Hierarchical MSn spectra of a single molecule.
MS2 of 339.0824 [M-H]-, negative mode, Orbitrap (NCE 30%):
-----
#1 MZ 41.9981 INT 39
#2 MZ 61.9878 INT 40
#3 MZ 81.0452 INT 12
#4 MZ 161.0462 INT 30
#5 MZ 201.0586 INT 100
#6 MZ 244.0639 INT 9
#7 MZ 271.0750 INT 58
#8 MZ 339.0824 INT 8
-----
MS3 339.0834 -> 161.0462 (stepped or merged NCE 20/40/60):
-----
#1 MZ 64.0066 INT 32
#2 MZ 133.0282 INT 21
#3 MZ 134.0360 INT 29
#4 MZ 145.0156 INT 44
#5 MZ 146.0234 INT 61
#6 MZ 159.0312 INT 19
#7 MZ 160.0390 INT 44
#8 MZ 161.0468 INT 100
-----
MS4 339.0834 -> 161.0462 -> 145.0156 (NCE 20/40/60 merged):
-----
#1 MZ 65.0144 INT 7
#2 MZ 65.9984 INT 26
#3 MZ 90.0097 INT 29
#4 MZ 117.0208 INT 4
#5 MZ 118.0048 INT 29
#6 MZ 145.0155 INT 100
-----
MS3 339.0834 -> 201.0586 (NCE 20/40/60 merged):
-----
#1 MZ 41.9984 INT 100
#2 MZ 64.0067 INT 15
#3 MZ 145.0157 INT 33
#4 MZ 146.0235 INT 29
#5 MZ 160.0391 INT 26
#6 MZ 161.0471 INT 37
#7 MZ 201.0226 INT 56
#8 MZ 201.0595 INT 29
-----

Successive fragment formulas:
C15H14ClF2N4O- -(C8H9ClF2)-> C7H5N4O- -(CH4)-> C6HN4O-
Formula	C15H15ClF2N4O
Smiles	Cn1ncc(NC(=O)N2CC(c3ccc(Cl)cc3)C2)c1C(F)F
Name	3-(4-chlorophenyl)-N-[5-(difluoromethyl)-1-methyl-1H-pyrazol-4-yl]azetidine-1-carboxamide
